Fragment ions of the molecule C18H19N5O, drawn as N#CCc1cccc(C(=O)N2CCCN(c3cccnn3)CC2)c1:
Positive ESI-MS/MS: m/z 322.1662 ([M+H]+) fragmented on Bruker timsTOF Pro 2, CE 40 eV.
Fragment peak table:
[89.039,3]
[108.056,3]
[116.050,22]
[136.088,6]
[144.045,100]
[201.102,4]
[322.167,4]
Collision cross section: 167.7
